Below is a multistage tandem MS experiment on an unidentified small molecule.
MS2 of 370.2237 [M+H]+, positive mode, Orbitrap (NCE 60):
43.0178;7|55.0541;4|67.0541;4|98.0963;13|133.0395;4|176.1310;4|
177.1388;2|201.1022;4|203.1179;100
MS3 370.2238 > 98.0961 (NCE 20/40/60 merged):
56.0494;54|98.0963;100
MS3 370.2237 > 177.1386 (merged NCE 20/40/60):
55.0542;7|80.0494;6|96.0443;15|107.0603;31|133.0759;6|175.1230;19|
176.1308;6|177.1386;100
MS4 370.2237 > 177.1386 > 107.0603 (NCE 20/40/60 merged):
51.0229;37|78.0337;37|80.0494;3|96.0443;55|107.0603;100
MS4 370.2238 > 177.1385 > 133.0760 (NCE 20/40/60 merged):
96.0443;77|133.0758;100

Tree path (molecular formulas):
C20H28N5O2+ -(C14H16N4O2)-> C6H12N+
C20H28N5O2+ -(C9H11N3O2)-> C11H17N2+ -(C5H10)-> C6H7N2+
C20H28N5O2+ -(C9H11N3O2)-> C11H17N2+ -(C3H8)-> C8H9N2+
Provide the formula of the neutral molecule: C20H27N5O2
SMILES: CC1CCN(c2ccc(C(=O)Nc3cnn(CC4CCCO4)c3)cn2)CC1
